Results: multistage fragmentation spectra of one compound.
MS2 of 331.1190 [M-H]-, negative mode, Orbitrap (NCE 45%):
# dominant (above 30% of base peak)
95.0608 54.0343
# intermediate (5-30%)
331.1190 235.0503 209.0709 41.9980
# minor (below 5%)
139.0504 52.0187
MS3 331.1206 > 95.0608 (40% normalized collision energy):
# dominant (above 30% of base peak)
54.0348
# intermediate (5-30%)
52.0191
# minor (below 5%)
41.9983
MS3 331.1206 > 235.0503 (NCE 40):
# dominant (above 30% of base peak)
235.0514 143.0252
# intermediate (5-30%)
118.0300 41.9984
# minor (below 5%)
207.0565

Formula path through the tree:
C19H15N4O2- -(C14H8N2O2)-> C5H7N2-
C19H15N4O2- -(C5H8N2)-> C14H7N2O2-
Q: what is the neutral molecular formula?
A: C19H16N4O2
Q: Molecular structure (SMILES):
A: Cc1cc(C(=O)Nc2cccc(-c3nc4ccccc4o3)c2)n(C)n1
